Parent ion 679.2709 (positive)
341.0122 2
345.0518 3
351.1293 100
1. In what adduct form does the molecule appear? [2M+Na]+
2. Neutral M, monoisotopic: 328.1399
3. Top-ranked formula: C16H19F3N2O2
4. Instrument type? Bruker timsTOF Pro 2
5. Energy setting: 40 eV
6. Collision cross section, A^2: 242.1
